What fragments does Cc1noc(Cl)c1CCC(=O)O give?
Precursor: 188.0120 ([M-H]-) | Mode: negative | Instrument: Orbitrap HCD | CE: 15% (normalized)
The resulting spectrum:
108.0451 999
152.0346 815
188.0113 785
67.0184 663
